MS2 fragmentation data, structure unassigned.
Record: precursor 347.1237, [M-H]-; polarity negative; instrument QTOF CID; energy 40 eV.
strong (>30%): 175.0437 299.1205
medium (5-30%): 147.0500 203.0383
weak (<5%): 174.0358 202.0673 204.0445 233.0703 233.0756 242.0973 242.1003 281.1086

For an [M-H]- ion, the uncharged species has mass 347.1237 + 1.0073 = 348.1310 Da.
Elemental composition C18H21FN2O2S (+0.6 ppm, RDBE 9), picked from 84 formulas within 10 ppm.
So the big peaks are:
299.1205 C17H16FN2O2-, loss of methanethiol (CH4S)
203.0383 C11H6FNO2-, loss of C7H14NS
175.0437 C10H6FNO-, loss of C8H14NOS
174.0358 C10H5FNO-, loss of C8H15NOS
Result: 6-fluoro-N,8-dimethyl-N-[2-(methylsulfanyl)cyclopentyl]-4-oxo-1,4-dihydroquinoline-3-carboxamide | C18H21FN2O2S | CSC1CCCC1N(C)C(=O)c1c[nH]c2c(C)cc(F)cc2c1=O
